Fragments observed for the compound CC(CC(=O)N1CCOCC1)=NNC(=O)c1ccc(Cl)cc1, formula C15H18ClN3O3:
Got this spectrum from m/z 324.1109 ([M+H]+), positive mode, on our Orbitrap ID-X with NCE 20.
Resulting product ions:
88.0752 → 0.65; 138.9941 → 1.00; 168.1127 → 0.05; 237.0426 → 0.60
